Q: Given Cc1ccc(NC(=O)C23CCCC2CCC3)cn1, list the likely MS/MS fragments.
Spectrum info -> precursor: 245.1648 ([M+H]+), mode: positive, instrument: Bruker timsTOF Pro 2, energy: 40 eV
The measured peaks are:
MAJOR (> 30 %): 245.1655, 110.0604, 109.1017, 67.0542 | MODERATE (5–30 %): 109.0765, 81.0697 | MINOR (≤ 5 %): 82.0652, 65.0383
